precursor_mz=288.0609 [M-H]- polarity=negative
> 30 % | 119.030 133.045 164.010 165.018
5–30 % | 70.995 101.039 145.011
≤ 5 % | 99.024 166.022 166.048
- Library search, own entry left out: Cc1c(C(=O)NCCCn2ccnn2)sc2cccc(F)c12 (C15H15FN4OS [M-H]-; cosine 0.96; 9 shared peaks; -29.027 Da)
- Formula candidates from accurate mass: C14H12FN3OS (-1.2 ppm), C11H13F2N3O2S (-5.1 ppm), C9H7F4N7 (-6.0 ppm); 41 CHNOPSFCl formulas within 10 ppm
- Based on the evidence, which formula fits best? C14H12FN3OS
- Calculated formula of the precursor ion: C14H11FN3OS-
- Detected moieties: amide; benzene ring; thiophene; imidazole; aryl fluoride
- Annotation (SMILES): Cc1c(C(=O)NCc2ncc[nH]2)sc2cccc(F)c12
- Which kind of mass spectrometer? Bruker timsTOF Pro 2
- Collision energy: 60 eV
- Collision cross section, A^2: 164.0
